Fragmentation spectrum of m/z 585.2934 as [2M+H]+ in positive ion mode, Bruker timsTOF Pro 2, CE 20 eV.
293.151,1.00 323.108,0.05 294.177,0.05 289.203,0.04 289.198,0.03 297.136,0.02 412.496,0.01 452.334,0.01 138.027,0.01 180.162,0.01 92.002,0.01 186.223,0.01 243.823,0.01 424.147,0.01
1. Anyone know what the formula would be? C15H20N2O4
2. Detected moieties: carboxylic acid, amide, methoxy, tertiary amine, benzene ring, pyrrolidine
3. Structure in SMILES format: COc1ccccc1CNC(=O)CN1CCCC1C(=O)O
